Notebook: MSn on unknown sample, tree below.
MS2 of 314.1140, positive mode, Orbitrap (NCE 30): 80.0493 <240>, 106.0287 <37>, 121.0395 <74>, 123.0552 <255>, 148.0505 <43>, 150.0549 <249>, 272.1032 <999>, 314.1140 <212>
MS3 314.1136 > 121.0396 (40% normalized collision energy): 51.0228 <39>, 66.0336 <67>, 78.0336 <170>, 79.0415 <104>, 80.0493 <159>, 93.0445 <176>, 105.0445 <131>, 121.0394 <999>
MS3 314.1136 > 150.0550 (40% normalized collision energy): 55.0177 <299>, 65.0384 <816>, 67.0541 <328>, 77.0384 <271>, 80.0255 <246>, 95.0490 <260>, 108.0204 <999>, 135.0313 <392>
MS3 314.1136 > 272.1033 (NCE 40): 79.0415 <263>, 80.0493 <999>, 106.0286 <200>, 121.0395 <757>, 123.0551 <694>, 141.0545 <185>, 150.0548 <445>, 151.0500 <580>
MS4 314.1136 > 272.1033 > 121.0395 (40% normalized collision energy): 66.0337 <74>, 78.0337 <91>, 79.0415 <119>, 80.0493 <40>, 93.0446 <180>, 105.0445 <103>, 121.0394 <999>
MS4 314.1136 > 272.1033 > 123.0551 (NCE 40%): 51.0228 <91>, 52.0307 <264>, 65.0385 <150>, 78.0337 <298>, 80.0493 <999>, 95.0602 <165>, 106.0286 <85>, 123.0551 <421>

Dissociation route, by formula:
C16H16N3O4+ -(C10H11NO3)-> C6H5N2O+
C16H16N3O4+ -(C8H8N2O2)-> C8H8NO2+
C16H16N3O4+ -(C2H2O)-> C14H14N3O3+ -(C8H9NO2)-> C6H5N2O+
C16H16N3O4+ -(C2H2O)-> C14H14N3O3+ -(C8H7NO2)-> C6H7N2O+
Question: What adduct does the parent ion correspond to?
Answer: [M+H]+
Question: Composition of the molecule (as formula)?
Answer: C16H15N3O4
Question: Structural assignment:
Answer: CC(=O)Oc1ccc(C=NNC(=O)c2ccncc2)cc1OC
